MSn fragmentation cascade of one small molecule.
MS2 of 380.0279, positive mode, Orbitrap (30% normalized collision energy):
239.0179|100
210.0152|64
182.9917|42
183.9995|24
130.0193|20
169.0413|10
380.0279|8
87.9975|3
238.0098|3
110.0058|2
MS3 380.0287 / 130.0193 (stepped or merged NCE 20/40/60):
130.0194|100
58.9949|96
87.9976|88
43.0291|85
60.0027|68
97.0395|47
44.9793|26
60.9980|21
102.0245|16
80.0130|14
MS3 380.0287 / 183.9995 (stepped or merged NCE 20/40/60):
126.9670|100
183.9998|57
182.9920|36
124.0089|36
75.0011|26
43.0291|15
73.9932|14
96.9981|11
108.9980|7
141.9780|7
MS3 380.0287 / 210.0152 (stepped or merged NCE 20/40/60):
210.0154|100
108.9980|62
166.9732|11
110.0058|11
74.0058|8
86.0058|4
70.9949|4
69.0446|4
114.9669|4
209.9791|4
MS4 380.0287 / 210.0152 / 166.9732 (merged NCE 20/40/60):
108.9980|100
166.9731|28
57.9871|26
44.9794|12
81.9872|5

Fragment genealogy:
C16H15ClN3O2S2+, minus C10H9ClO2 gives C6H6N3S2+
C16H15ClN3O2S2+, minus C8H7ClO2 gives C8H8N3S2+, minus C2H5N gives C6H3N2S2+
Adduct	[M+H]+
Formula	C16H14ClN3O2S2
Name	2-(4-chloro-2-methylphenoxy)-N-(5-thien-2-yl-1,3,4-thiadiazol-2-yl)propanamide
Smiles	Cc1cc(Cl)ccc1OC(C)C(=O)Nc1nnc(-c2cccs2)s1
